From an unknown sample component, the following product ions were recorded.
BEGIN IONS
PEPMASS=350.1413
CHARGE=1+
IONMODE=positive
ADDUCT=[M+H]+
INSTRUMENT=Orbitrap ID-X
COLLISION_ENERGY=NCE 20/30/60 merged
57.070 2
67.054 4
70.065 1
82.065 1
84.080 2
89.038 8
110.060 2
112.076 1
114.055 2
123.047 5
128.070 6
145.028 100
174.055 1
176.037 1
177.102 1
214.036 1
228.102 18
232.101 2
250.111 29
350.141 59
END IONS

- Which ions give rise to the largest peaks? 228.102 C14H14NO2+; 145.028 C9H5O2+; 89.038 C7H5+
- Neutral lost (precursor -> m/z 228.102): C4H10O2S
- Suggest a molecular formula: C18H23NO4S
- Assigned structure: CC(C)CS(=O)(=O)C1CCCN(C(=O)c2cc3ccccc3o2)C1
